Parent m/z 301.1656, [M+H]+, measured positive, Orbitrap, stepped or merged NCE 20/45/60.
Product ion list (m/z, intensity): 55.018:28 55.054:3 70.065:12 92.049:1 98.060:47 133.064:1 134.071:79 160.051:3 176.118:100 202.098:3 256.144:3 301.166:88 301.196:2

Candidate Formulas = C16H28OS2 (+0.6 ppm), C16H20N4O2 (-1.0 ppm), C11H23F3N4S (-4.1 ppm), C9H17FN10O (+4.1 ppm); 15 CHNOPSFCl formulas within 5 ppm
Formula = C16H20N4O2
Rdbe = 9
Smiles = CCCn1c(NC(=O)C2CCCC(=O)N2)nc2ccccc21
